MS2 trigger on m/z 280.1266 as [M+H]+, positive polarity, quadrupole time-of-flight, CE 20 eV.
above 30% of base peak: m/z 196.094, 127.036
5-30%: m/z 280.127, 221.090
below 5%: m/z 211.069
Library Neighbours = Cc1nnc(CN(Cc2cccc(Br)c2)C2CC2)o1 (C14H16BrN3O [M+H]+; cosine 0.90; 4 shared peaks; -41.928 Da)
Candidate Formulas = C9H13N9O2 (+0.4 ppm), C14H15F2N3O (+3.6 ppm), C11H22ClN3OS (+7.6 ppm), C7H12F3N9 (+9.1 ppm), C13H17N3O4 (-9.3 ppm); 19 CHNOPSFCl formulas within 10 ppm
Formula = C14H15F2N3O
Precursor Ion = C14H16F2N3O+
Smiles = Cc1nnc(CN(Cc2ccc(F)cc2F)C2CC2)o1
